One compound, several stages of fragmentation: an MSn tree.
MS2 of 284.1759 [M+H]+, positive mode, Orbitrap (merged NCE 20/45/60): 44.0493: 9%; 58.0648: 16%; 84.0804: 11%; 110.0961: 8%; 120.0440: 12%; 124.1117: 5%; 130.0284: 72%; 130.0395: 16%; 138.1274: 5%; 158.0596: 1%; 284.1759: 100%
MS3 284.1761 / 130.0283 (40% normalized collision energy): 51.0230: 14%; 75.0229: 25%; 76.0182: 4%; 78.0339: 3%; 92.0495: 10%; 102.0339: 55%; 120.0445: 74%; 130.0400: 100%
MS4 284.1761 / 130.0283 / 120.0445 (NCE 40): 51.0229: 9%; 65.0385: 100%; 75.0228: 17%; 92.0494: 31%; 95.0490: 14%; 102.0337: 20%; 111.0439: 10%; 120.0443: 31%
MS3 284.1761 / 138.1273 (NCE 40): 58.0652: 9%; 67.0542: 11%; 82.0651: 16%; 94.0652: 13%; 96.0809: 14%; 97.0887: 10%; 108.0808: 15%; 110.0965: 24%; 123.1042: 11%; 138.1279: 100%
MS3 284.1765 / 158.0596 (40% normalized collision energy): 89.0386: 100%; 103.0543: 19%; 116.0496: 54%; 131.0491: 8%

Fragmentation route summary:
C17H22N3O+, minus C9H18N2 gives C8H4NO+
C17H22N3O+, minus C8H6N2O gives C9H16N+
C17H22N3O+, minus C7H14N2 gives C10H8NO+
Formula	C17H21N3O
Smiles	CN1CCCC2CN(C(=O)c3cccc(C#N)c3)CCC21
